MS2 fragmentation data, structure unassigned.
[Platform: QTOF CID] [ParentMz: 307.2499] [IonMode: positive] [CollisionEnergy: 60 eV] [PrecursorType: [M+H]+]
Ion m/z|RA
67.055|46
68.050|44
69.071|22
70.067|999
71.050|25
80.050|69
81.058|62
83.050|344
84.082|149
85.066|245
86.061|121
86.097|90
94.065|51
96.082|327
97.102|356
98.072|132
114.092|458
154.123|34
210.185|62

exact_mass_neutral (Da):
306.2420
Can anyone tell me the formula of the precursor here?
C17H31N4O+
Main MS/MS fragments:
114.092 C6H12NO+, 98.072 C4H8N3+, 97.102 C7H13+, 96.082 C6H10N+, 85.066 C5H9O+, 84.082 C5H10N+, 83.050 C5H7O+, 70.067 C4H8N+
Annotate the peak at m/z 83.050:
C5H7O+
Which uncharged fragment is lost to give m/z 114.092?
C11H19N3
Suggest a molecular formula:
C17H30N4O
Degree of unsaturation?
5
Structural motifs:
tertiary amine
Molecular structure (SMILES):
Cc1nnc(CN(CC2CCCO2)C2CCC(C)CC2)n1C
